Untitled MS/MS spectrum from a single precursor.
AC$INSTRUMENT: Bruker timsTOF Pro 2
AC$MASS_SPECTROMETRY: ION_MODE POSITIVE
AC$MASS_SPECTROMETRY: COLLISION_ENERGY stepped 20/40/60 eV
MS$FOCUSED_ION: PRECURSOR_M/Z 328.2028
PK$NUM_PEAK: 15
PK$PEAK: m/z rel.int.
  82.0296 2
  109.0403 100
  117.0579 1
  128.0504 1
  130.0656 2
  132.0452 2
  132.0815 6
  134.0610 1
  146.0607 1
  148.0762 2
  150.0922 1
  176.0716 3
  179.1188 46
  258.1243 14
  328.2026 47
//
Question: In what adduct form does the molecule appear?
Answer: [M+H]+
Question: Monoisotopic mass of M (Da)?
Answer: 327.1947
Question: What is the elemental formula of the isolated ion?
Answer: C19H26N3O2+
Question: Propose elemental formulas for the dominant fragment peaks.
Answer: 258.1243 C14H16N3O2+; 179.1188 C10H15N2O+; 132.0815 C9H10N+; 109.0403 C5H5N2O+
Question: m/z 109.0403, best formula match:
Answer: C5H5N2O+
Question: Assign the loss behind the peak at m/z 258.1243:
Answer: C5H10
Question: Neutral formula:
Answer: C19H25N3O2
Question: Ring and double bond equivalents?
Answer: 9
Question: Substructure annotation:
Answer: amide, alcohol, benzene ring, pyrazole
Question: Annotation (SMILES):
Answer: CCC(CC)n1ncc(C(=O)N2CC(CO)c3ccccc32)c1C
